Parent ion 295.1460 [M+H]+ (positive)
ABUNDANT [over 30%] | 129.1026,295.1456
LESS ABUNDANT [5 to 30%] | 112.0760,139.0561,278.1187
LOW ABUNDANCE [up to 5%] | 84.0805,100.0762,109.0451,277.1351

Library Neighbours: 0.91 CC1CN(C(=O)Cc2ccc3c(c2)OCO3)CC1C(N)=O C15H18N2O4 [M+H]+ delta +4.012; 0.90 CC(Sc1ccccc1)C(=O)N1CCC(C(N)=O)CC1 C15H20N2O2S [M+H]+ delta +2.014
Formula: C15H19FN2O3
Fragments: 278.1187 C15H17FNO3+; 139.0561 C8H8FO+; 129.1026 C6H13N2O+; 112.0760 C6H10NO+; 84.0805 C5H10N+
Smiles: COc1ccc(F)cc1CC(=O)N1CC(C)C(C(N)=O)C1
Instrument: Bruker timsTOF Pro 2
Collision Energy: 20 eV
Ccs: 166.1
